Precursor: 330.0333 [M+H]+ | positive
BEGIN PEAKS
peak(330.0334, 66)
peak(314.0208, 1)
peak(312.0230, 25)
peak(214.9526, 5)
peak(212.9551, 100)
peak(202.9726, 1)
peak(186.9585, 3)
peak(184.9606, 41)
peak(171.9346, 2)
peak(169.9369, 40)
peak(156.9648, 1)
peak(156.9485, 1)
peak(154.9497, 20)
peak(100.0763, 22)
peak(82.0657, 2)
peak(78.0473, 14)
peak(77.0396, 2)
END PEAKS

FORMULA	C13H16BrNO4
FRAGMENTS	212.9551 C8H6BrO2+, 184.9606 C7H6BrO+, 169.9369 C6H3BrO+
DIAGNOSTIC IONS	77.0396 = phenyl
GROUPS	amide, alcohol, methoxy, benzene ring, pyrrolidine, aryl bromide
SMILES	C1(O)CC(CO)N(C(=O)c2cc(Br)cc(OC)c2)C1
INSTRUMENT	Bruker timsTOF Pro 2
COLLISION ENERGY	stepped 20/40/60 eV
CCS	168.8
